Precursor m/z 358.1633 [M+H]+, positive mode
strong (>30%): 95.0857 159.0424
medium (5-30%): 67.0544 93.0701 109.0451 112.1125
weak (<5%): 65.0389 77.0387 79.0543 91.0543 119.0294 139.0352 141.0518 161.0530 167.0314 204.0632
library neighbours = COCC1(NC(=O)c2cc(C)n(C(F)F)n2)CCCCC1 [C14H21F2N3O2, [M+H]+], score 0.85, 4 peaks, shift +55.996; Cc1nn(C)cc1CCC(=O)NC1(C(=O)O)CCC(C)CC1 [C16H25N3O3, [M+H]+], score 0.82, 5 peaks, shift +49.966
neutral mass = 357.1552
formula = C18H22F3NO3
fragments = 159.0424 C8H6F3+; 112.1125 C7H14N+; 109.0451 C7H6F+; 95.0857 C7H11+; 67.0544 C5H7+
diagnostic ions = 91.0543 = benzyl/tropylium; 77.0387 = phenyl
groups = ester; amide; methoxy; benzene ring; trifluoromethyl
smiles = COC(=O)C1(CNC(=O)Cc2ccc(C(F)(F)F)cc2)CCCCC1
name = methyl 1-({2-[4-(trifluoromethyl)phenyl]acetamido}methyl)cyclohexane-1-carboxylate
instrument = Bruker timsTOF Pro 2
collision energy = 60 eV
ccs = 179.7
